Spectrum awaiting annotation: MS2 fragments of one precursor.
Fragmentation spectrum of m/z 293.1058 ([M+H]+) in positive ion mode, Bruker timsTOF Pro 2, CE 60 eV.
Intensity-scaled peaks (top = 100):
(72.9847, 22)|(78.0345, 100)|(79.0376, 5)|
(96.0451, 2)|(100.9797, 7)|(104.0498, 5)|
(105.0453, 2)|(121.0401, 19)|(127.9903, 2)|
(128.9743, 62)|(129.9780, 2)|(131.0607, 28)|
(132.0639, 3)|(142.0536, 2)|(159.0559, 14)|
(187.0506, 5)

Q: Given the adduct [M+H]+, what is the neutral mass? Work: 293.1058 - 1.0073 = 292.0985 Da.
Of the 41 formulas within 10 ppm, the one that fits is C15H17ClN2O2 (+2.3 ppm, RDBE 8).
Fragment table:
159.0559 C9H7N2O+, loss of C6H11ClO
128.9743 C5H2ClO2+, loss of C10H16N2
121.0401 C6H5N2O+, loss of C9H13ClO
78.0345 C5H4N+, loss of C10H14ClNO2
72.9847 C3H2Cl+, loss of C12H16N2O2
Result: 5-chloro-N-(2,2-dimethylpropyl)-N-(pyridin-2-yl)furan-2-carboxamide | C15H17ClN2O2 | CC(C)(C)CN(C(=O)c1ccc(Cl)o1)c1ccccn1
